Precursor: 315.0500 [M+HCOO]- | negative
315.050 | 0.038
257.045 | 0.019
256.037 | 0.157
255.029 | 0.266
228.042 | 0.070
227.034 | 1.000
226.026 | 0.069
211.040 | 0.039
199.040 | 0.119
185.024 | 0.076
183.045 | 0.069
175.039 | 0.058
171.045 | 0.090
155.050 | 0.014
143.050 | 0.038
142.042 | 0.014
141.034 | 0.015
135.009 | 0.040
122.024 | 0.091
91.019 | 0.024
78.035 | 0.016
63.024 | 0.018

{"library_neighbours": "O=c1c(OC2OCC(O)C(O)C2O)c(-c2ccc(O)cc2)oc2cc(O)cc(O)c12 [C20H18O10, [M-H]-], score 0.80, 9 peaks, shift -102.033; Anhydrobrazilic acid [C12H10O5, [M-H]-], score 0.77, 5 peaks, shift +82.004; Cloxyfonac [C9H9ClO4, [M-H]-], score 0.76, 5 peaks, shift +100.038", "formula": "C15H10O5", "precursor_ion": "C16H11O7-", "np_class": "Polyketides > Polycyclic aromatic polyketides > Anthraquinones and anthrones", "smiles": "Cc1cc(O)c2c(c1)C(=O)c1cc(O)cc(O)c1C2=O", "name": "emodin", "reported_from": "Senna alata, Cassia javanica, Senna sophera, Cassia fastuosa and 124 more", "instrument": "Orbitrap ID-X, MSn scans merged into one pseudo-MS2", "collision_energy": "stepped or merged NCE 20/30/40/60"}
